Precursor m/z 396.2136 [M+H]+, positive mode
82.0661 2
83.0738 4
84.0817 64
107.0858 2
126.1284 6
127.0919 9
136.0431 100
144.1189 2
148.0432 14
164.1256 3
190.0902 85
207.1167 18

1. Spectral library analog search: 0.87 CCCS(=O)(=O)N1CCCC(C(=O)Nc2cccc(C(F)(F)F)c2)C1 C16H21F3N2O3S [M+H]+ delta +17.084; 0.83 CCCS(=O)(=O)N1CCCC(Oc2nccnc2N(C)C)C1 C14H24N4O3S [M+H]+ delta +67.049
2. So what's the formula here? C17H31F2N3O3S
3. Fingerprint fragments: 84.0817 = tetrahydropyridinium (piperidine type)
4. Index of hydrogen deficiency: 3
5. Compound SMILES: CCCS(=O)(=O)N1CCC(NC(=O)NC(C)C2CCC(F)(F)CC2)CC1
6. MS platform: Bruker timsTOF Pro 2
7. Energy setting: 40 eV
8. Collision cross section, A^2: 190.0
